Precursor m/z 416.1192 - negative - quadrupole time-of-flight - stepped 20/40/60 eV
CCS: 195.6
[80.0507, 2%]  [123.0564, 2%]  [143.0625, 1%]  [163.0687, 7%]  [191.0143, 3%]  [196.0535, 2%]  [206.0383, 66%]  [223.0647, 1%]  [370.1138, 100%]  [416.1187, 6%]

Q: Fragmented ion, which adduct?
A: [M+HCOO]-
Q: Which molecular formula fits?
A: C17H20ClF2N3O2
Q: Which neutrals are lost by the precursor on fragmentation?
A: CH2O2 (formic acid from the adduct) to 370.1138
Q: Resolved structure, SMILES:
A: CN1C(=O)CC(NC(=O)NCCC2CC2(F)F)C1c1ccc(Cl)cc1
